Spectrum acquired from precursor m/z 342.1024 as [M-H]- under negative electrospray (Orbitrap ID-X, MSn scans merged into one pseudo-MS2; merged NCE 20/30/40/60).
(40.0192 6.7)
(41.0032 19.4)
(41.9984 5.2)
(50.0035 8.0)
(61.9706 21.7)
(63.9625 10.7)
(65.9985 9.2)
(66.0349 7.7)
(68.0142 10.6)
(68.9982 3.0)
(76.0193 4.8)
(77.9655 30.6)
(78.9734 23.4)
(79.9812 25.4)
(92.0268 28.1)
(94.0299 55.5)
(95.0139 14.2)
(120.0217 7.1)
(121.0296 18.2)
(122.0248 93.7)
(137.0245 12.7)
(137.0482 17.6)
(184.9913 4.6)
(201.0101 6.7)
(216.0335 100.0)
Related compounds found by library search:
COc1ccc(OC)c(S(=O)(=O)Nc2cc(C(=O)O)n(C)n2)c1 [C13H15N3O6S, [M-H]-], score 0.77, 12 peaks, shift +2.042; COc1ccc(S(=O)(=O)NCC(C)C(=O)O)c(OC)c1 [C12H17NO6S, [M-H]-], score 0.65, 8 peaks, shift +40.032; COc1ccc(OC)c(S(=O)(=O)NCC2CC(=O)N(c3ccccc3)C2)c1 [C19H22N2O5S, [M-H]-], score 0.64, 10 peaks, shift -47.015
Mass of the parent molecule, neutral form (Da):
343.1090
Elemental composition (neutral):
C15H21NO6S
Peak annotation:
216.0335 C8H10NO4S-; 94.0299 C5H4NO-; 92.0268 C6H4O-; 79.9812 H2NO2S-; 77.9655 NO2S-
Proposed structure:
COc1ccc(OC)c(S(=O)(=O)NC2(CC(=O)O)CCCC2)c1
